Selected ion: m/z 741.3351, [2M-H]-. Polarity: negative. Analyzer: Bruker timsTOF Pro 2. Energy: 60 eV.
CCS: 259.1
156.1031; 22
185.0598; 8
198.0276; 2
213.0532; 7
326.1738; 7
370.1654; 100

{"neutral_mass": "371.1708", "formula": "C19H24F3NO3", "smiles": "CC(Cc1cccc(C(F)(F)F)c1)C(=O)N1CCCC(CCC(=O)O)C1"}
